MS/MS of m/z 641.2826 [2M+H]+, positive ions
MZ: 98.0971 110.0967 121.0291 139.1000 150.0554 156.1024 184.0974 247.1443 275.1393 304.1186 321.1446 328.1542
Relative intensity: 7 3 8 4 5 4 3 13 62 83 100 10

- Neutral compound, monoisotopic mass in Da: 320.1372
- Assigned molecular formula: C16H20N2O5
- Identify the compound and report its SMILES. O=C(O)C1C(C)CCCN1C(=O)COc1ccc(C(N)=O)cc1
- Instrument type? Bruker timsTOF Pro 2
- Which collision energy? 20/40/60 eV combined
- CCS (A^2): 235.3
